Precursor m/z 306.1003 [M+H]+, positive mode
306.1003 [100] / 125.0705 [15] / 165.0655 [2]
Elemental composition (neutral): C15H16ClN3O2. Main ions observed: 125.0705 C6H9N2O+. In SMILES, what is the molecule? Cc1ccc(NC(=O)Cn2cnc(C)c(C)c2=O)cc1Cl. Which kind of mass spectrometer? Orbitrap ID-X. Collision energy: NCE 20%.
